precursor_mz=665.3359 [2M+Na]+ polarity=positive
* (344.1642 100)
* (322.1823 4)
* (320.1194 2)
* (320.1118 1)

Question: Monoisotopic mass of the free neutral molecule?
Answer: 321.1740
Question: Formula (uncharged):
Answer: C18H24FNO3
Question: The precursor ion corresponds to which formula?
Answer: C36H48F2N2NaO6+
Question: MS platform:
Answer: Bruker timsTOF Pro 2
Question: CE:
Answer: 20 eV
Question: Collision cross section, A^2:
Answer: 242.9
